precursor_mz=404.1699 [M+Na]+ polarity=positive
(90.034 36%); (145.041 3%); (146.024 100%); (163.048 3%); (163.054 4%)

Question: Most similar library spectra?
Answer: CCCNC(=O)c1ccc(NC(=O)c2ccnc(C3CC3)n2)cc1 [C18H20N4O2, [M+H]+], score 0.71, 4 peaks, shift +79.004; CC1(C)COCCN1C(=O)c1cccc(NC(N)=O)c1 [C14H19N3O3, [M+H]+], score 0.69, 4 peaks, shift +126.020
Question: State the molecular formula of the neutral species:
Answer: C20H23N5O3
Question: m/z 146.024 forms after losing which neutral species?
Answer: C12H19N4NaO
Question: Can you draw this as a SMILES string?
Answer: CCN(CC)C(=O)c1ccccc1NC(=O)c1cc(Cn2cc(C)cn2)on1
Question: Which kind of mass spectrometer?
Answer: Bruker timsTOF Pro 2
Question: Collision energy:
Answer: 60 eV
Question: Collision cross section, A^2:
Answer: 202.7
